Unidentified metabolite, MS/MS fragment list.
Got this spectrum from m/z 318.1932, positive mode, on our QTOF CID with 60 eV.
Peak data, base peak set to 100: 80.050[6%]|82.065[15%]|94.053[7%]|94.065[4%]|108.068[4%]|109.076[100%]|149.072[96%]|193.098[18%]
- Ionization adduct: [M+H]+
- Neutral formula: C16H23N5O2
- Structural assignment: CCc1nc(CNC(=O)c2nn(C)c3c2CC(C)OC3C)c[nH]1
